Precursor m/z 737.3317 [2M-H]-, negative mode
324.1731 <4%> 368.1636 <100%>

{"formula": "C20H23N3O4", "precursor_ion": "C40H45N6O8-", "fragments": "324.1731 C19H22N3O2-", "groups": "carboxylic acid, amide, methoxy, benzene ring, pyrazole", "smiles": "COc1ccc(-n2ccc(CNC(=O)C34CCC(C(=O)O)(CC3)C4)n2)cc1", "instrument": "Bruker timsTOF Pro 2", "collision_energy": "stepped 20/40/60 eV", "ccs": "261.6"}
